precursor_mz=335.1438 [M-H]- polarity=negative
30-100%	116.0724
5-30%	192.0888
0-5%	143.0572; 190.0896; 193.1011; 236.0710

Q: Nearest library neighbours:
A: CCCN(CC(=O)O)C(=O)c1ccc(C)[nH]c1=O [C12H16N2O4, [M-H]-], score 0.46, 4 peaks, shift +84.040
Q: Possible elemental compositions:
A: C17H24N2O3S (+0.9 ppm), C10H18F6N6 (+4.1 ppm), C12H24F4N2O2S (+4.8 ppm), C9H21ClN10O2 (-7.9 ppm), C13H25F4O3P (+9.9 ppm); 50 CHNOPSFCl formulas within 10 ppm
Q: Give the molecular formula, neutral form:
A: C17H24N2O3S
Q: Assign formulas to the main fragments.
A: 116.0724 C5H10NO2-
Q: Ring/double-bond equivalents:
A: 7
Q: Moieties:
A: ester; amide; tertiary amine; thioether; benzene ring
Q: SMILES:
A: CCCNC(=O)COC(=O)C(c1ccccc1)N1CCSCC1
Q: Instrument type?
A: Bruker timsTOF Pro 2
Q: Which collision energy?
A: stepped 20/40/60 eV
Q: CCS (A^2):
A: 183.4
